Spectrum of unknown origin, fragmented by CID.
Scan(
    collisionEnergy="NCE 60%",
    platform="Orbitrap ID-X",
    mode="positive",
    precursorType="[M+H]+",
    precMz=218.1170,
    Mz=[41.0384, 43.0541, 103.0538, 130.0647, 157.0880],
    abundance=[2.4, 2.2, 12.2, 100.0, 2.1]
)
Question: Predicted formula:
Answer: C13H15NO2
Question: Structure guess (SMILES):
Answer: CC(C)n1cc(CC(=O)O)c2ccccc21
